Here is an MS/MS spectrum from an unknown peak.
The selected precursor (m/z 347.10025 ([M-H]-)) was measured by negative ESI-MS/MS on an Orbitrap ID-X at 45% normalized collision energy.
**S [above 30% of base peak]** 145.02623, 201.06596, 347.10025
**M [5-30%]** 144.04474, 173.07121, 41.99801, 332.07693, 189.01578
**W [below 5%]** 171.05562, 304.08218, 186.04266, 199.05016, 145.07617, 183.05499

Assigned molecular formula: C18H15F3N2O2
Can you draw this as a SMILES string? CN1C(=O)CCc2cc(NC(=O)c3ccc(C(F)(F)F)cc3)ccc21
